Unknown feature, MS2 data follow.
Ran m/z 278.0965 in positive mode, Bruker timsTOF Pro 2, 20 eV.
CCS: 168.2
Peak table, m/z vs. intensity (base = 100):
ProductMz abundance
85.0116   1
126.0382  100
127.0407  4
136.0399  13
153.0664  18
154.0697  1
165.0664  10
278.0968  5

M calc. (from [M+H]+): 278.0965 - 1.0073 = 277.0892 Da
formula_candidates=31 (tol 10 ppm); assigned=C13H15N3O2S; error=+2.6 ppm; rdbe=8
Key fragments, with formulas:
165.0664 C8H9N2O2+, loss of C5H7NS
153.0664 C7H9N2O2+, loss of C6H7NS
136.0399 C7H6NO2+, loss of C6H10N2S
126.0382 C6H8NS+, loss of C7H8N2O2
The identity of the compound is Cc1nc(C)c(CNC(=O)c2cncc(C)c2O)s1, formula C13H15N3O2S.
